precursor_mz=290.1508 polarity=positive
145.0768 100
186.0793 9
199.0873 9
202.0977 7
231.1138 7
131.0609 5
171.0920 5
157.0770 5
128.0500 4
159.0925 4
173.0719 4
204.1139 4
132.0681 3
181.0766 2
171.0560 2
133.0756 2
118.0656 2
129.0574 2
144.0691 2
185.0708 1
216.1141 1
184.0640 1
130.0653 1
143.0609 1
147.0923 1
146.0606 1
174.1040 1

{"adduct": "[M+H]+", "neutral_mass": "289.1426", "candidate_formulas": "C15H19N3O3 (+3.1 ppm), C9H21F2N3O5 (-4.9 ppm), C12H23N3O3S (-8.6 ppm), C10H17F2N7O (-9.5 ppm); 20 CHNOPSFCl formulas within 10 ppm", "formula": "C15H19N3O3", "fragments": "231.1138 C13H15N2O2+; 202.0977 C11H12N3O+; 199.0873 C12H11N2O+; 186.0793 C11H10N2O+; 145.0768 C9H9N2+", "groups": "amide; methoxy; benzene ring; indole", "name": "3-methoxy-N-{1-[(methylcarbamoyl)methyl]-1H-indol-6-yl}propanamide", "smiles": "c1cn(CC(=O)NC)c2cc(NC(=O)CCOC)ccc12", "instrument": "Bruker timsTOF Pro 2", "collision_energy": "40 eV", "ccs": "166.8"}
